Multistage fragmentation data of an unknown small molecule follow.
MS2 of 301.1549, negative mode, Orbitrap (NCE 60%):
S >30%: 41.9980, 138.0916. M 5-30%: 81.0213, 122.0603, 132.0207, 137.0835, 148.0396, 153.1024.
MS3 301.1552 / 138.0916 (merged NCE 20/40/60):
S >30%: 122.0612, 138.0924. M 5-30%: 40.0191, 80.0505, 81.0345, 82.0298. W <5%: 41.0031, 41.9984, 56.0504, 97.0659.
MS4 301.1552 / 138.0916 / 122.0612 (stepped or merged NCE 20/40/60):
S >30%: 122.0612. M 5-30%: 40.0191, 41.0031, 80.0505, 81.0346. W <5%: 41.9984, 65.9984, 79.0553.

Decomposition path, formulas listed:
C17H21N2O3-, minus C9H9NO2 gives C8H12NO-, minus CH4 gives C7H8NO-
Fragmented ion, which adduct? [M-H]-. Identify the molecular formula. C17H22N2O3. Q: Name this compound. N'-(5,5-dimethyl-3-oxo-1-cyclohexen-1-yl)-2-(4-methoxyphenyl)acetohydrazide. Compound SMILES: C(C(=O)NNC1=CC(=O)CC(C)(C)C1)c1ccc(OC)cc1.
